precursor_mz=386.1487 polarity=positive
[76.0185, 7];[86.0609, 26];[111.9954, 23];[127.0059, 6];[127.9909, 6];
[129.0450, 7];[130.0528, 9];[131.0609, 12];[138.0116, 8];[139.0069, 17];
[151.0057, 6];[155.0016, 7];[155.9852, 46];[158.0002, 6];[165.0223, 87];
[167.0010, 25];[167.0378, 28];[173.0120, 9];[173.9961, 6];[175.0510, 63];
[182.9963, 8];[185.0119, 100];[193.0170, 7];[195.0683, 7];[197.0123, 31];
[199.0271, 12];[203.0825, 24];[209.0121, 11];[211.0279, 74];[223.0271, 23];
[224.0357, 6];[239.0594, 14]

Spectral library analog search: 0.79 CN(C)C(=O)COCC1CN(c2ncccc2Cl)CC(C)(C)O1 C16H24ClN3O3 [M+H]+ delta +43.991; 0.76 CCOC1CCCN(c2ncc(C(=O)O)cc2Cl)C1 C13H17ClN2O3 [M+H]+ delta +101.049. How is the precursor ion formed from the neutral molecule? [M+H]+. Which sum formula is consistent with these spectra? C17H24ClN3O5. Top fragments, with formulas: 211.0279 C9H8ClN2O2+; 185.0119 C7H6ClN2O2+; 175.0510 C9H7N2O2+; 165.0223 C8H6ClN2+; 155.9852 C6H3ClNO2+. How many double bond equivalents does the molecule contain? 7. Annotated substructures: carboxylic acid; amide; pyridine; morpholine; aryl chloride. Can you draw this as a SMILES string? CN(C)C(=O)COCC1CN(c2ncc(C(=O)O)cc2Cl)CC(C)(C)O1. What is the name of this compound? 5-chloro-6-(6-{[(dimethylcarbamoyl)methoxy]methyl}-2,2-dimethylmorpholin-4-yl)pyridine-3-carboxylic acid. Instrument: Bruker timsTOF Pro 2. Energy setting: 60 eV. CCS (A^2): 186.2.
